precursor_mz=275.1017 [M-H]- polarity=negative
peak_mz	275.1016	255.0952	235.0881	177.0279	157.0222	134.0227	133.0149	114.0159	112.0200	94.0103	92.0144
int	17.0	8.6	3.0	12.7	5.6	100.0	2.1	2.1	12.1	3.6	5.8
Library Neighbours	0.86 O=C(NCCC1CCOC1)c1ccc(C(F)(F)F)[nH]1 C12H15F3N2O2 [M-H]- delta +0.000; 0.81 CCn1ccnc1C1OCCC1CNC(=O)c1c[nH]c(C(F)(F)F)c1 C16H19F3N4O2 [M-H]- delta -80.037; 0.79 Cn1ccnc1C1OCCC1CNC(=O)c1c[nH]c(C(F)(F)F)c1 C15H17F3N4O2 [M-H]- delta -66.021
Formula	C12H15F3N2O2
Fragments	255.0952 C12H13F2N2O2-, 177.0279 C6H4F3N2O-, 157.0222 C6H3F2N2O-, 134.0227 C5H3F3N-, 92.0144 C5H2NO-
Smiles	O=C(NCC1CCCC1O)c1ccc(C(F)(F)F)[nH]1
Instrument	Bruker timsTOF Pro 2
Collision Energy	40 eV
Ccs	160.2
